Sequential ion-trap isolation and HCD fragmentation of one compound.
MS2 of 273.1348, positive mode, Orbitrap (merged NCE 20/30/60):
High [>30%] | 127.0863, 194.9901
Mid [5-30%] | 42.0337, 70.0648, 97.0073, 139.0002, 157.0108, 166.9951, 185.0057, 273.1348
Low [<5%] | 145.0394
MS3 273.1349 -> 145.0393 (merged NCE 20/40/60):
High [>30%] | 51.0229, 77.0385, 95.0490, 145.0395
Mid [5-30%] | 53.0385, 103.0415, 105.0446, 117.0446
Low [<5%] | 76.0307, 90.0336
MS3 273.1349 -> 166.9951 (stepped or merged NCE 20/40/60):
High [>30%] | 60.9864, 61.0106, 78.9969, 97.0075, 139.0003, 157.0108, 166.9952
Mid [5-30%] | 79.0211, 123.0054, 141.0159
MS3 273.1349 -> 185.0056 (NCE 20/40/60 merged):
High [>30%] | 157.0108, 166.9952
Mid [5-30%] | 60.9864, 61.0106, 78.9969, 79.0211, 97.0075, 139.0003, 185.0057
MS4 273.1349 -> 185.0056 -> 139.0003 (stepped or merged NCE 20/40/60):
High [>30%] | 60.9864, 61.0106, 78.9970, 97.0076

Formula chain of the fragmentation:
C14H17N4O2+ -(C6H12N2O)-> C8H5N2O+
Q: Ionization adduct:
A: [M+H]+
Q: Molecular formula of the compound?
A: C14H16N4O2
Q: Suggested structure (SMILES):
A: CC1CN(c2nc(-c3ccccc3)no2)CC(=O)N1C
Q: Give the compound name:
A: 1,6-dimethyl-4-(3-phenyl-1,2,4-oxadiazol-5-yl)piperazin-2-one
